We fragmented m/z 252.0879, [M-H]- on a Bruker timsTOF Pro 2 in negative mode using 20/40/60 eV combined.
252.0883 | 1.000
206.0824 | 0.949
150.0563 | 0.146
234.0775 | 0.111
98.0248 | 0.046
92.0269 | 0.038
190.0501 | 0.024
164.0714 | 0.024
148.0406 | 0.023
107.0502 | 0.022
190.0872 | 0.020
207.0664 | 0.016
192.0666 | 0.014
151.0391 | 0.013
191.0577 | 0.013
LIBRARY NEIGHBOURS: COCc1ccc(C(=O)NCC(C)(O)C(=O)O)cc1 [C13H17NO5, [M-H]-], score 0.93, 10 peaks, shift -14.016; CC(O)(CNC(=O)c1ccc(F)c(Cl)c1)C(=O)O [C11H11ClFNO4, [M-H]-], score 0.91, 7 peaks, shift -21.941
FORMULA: C12H15NO5
FRAGMENTS: 234.0775 C12H12NO4-; 206.0824 C11H12NO3-; 150.0563 C8H8NO2-
SMILES: COc1cccc(C(=O)NCC(C)(O)C(=O)O)c1
